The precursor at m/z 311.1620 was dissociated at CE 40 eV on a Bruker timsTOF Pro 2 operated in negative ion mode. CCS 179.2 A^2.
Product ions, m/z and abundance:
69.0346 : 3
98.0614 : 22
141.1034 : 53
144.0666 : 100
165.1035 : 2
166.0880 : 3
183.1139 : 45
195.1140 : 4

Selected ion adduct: [M-H]-. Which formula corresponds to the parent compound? C15H24N2O5. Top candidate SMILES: CC(=O)NC(C(=O)N1CCC(O)(C(=O)O)CC1)C1CCCC1.
